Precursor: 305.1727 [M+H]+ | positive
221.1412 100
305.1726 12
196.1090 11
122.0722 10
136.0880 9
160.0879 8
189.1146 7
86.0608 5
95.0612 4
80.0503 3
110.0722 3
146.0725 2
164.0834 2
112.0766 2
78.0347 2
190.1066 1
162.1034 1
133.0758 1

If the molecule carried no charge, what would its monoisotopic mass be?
304.1648
Formula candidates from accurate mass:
C16H23F3O2 (+1.3 ppm), C14H20N6O2 (+2.1 ppm), C8H22F2N6O4 (-5.4 ppm), C11H24N6O2S (-8.9 ppm); 23 CHNOPSFCl formulas within 10 ppm
Formula:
C14H20N6O2
Fragment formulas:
221.1412 C11H17N4O+, 196.1090 C9H14N3O2+, 160.0879 C9H10N3+, 136.0880 C7H10N3+, 122.0722 C6H8N3+
Detected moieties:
methoxy; tertiary amine; pyrrolidine
Annotation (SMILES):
COC1CC(c2nc(C3CC3)n[nH]2)N(Cc2noc(C)n2)C1
MS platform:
Bruker timsTOF Pro 2
Energy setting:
20/40/60 eV combined
CCS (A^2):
172.1
